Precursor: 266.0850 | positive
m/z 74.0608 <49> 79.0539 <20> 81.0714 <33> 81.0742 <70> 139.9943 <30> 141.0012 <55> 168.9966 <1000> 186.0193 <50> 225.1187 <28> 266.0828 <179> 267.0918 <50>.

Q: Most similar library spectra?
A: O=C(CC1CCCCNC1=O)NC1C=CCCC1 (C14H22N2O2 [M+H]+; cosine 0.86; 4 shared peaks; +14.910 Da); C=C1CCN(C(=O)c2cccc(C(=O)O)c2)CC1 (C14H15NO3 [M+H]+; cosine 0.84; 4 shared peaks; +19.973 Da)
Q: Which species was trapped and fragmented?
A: [M+H-CH3OH]+
Q: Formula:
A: C14H19NO4S
Q: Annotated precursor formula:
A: C13H16NO3S+
Q: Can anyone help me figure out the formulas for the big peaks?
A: 168.9966 C7H5O3S+; 141.0012 C6H5O2S+; 139.9943 C6H4O2S+; 81.0714 C6H9+; 74.0608 C3H8NO+
Q: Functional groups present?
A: ester, amide, methoxy, thiophene
Q: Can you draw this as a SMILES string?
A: COC(=O)c1ccc(C(=O)NC2CCCCC2OC)s1
Q: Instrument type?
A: Bruker timsTOF Pro 2
Q: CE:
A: stepped 20/40/60 eV
Q: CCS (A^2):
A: 159.3
